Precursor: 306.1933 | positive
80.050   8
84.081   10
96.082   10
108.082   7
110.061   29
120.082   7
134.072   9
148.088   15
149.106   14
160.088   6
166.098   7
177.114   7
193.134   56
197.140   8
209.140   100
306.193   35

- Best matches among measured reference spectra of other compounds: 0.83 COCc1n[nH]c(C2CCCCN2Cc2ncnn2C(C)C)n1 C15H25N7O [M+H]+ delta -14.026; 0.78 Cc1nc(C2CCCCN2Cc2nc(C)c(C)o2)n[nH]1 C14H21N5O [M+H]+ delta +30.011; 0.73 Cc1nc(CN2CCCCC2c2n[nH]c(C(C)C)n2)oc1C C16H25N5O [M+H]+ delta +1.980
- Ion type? [M+H]+
- Anyone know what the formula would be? C15H23N5O2
- Which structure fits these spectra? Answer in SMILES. COCc1n[nH]c(C2CCCCN2Cc2nc(C)c(C)o2)n1
- Compound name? 1-[(4,5-dimethyl-1,3-oxazol-2-yl)methyl]-2-[3-(methoxymethyl)-1H-1,2,4-triazol-5-yl]piperidine
- Which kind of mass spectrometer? Bruker timsTOF Pro 2
- Which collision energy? stepped 20/40/60 eV
- Collision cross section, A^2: 175.0
